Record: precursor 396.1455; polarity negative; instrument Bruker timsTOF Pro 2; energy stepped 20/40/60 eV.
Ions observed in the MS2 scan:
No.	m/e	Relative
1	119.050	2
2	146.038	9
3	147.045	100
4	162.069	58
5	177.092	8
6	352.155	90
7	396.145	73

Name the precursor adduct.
[M-H]-
Neutral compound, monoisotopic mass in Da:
397.1525
Precursor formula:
C22H22NO6-
Interpret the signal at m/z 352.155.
C21H22NO4-
Composition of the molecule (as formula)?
C22H23NO6
Proposed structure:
COc1cc2c(cc1OC)C(CC(=O)O)N(C(=O)c1ccc3c(c1)CCO3)CC2
